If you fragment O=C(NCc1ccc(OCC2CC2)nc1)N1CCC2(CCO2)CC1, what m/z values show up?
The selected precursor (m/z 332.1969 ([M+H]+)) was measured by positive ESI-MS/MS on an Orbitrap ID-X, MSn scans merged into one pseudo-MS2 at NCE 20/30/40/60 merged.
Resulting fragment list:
INTENSE, >30%:
51.0229 [C4H3+],96.0443 [C5H6NO+],151.0502 [C7H7N2O2+],154.0862 [C8H12NO2+],278.1505 [C14H20N3O3+]
MODERATE, 5-30%:
55.0542 [C4H7+],56.0131 [C2H2NO+],78.0338 [C5H4N+],81.0698 [C6H9+],93.0698 [C7H9+],108.0443 [C6H6NO+],126.0549 [C6H8NO2+],126.0914 [C7H12NO+],128.1070 [C7H14NO+],136.0758 [C8H10NO+],150.0914 [C9H12NO+],162.0915 [C10H12NO+],171.1130 [C8H15N2O2+],183.1130 [C9H15N2O2+],332.1974 [C18H26N3O3+]
